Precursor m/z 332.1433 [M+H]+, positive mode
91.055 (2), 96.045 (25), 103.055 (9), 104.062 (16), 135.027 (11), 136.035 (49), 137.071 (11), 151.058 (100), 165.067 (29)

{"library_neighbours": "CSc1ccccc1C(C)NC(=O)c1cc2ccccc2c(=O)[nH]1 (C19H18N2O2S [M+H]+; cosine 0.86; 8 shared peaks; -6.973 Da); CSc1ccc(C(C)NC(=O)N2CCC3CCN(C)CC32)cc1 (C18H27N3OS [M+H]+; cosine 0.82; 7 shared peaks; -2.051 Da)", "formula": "C17H21N3O2S", "groups": "amide; thioether; benzene ring; pyrimidine", "smiles": "CSc1ccc(C(C)NC(=O)Cc2c(C)nc(C)[nH]c2=O)cc1", "instrument": "Bruker timsTOF Pro 2", "collision_energy": "40 eV", "ccs": "184.6"}
